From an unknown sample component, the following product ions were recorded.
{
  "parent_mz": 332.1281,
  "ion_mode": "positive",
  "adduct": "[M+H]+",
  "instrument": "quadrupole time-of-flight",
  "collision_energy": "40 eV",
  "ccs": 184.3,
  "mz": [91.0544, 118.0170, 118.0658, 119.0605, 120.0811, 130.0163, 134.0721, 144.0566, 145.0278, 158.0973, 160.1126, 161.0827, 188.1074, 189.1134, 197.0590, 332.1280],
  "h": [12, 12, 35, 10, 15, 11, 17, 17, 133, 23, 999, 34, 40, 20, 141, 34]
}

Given [M+H]+, one obtains M = 332.1281 - 1.0073 = 331.1208 Da.
Mass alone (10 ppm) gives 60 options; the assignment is C16H18ClN5O, error +2.5 ppm, RDBE 10.
Top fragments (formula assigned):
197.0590 C8H10ClN4+, loss of C8H9NO
188.1074 C12H14NO+, loss of C4H5ClN4
161.0827 C8H9N4+, loss of C8H10ClNO
160.1126 C11H14N+, loss of C5H5ClN4O
145.0278 C4H6ClN4+, loss of C12H13NO
118.0658 C8H8N+, loss of C8H11ClN4O
Pieces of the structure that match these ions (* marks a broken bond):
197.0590 *CCCC(*)Nc1ncnc(N)c1Cl
188.1074 *C1CCCN(c2ccccc2C)C1=O
145.0278 *Nc1ncnc(N)c1Cl
118.0658 *CN(*)c1ccccc1C
Record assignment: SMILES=Cc1ccccc1N1CCCC(Nc2ncnc(N)c2Cl)C1=O; formula=C16H18ClN5O
FYI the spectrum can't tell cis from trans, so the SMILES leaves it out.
